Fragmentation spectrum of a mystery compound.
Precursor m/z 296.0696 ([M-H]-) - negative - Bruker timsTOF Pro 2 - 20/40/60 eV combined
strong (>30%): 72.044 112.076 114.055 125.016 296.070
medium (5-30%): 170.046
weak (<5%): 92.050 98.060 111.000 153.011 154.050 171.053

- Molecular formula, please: C14H16ClNO4
- Which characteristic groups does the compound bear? carboxylic acid, amide, benzene ring, aryl chloride
- Putative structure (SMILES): O=C(O)CN(C(=O)COCc1ccccc1Cl)C1CC1
